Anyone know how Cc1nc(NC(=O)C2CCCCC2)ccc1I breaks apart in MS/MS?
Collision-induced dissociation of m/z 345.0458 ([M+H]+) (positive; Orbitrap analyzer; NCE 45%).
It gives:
[55.0541: 0.13 (C4H7+) / 83.0854: 0.37 (C6H11+) / 108.0680: 0.06 (C6H8N2+) / 234.9727: 1.00 (C6H8IN2+) / 235.9568: 0.10 / 244.9571: 0.04 (C7H6IN2+) / 262.9675: 0.02 (C7H8IN2O+) / 327.0352: 0.10 (C13H16IN2+) / 345.0455: 0.04 (C13H18IN2O+)]
